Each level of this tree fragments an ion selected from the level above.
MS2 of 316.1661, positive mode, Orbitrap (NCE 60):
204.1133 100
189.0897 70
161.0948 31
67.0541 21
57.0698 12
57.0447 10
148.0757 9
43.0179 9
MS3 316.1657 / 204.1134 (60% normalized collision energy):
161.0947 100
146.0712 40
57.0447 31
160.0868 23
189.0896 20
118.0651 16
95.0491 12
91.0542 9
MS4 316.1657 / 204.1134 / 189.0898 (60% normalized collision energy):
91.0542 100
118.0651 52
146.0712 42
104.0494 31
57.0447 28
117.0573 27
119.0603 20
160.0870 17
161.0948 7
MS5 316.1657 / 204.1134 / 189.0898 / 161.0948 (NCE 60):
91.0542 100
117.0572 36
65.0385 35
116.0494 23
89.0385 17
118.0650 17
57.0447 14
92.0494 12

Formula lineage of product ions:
C17H22N3O3+, minus C6H8O2 gives C11H14N3O+, minus CH3 gives C10H11N3O+, minus CO gives C9H11N3+
1. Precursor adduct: [M+H]+
2. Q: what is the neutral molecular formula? C17H21N3O3
3. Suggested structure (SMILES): COc1cccc(-c2cc(NC(=O)C3CCOCC3)n(C)n2)c1
